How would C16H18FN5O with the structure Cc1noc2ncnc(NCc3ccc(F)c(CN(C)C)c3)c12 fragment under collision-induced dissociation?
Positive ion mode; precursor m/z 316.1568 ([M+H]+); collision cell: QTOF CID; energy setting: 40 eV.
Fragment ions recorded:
m/z | height (%)
---: | ---:
107.024 | 49
123.061 | 100
160.056 | 21
163.066 | 38
164.052 | 75
190.042 | 42
200.076 | 30
201.083 | 69
224.084 | 28
231.069 | 64
251.093 | 26
271.100 | 100
CCS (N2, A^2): 172.5
